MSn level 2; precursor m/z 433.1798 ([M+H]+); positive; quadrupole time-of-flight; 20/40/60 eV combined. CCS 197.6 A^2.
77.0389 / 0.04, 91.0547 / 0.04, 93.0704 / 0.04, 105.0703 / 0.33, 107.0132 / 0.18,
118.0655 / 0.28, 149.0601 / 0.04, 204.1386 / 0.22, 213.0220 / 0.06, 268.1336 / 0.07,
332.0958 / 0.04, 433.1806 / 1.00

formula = C22H28N2O5S
fragments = 204.1386 C13H18NO+, 118.0655 C8H8N+, 105.0703 C8H9+
smiles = O=S(=O)(NCc1ccccc1CN1CCC(O)CC1)c1cccc2c1OCCCO2
